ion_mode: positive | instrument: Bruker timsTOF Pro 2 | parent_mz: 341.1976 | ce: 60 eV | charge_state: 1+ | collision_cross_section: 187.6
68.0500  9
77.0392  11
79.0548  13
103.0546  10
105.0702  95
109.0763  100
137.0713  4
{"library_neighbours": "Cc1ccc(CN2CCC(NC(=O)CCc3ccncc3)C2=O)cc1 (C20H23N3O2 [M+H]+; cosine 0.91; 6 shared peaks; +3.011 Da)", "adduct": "[M+H]+", "formula": "C19H24N4O2", "precursor_ion": "C19H25N4O2+", "diagnostic_ions": "77.0392 = phenyl", "smiles": "Cc1ccc(CN2CCC(NC(=O)Cc3c(C)n[nH]c3C)C2=O)cc1", "name": "2-(3,5-dimethyl-1H-pyrazol-4-yl)-N-{1-[(4-methylphenyl)methyl]-2-oxopyrrolidin-3-yl}acetamide"}
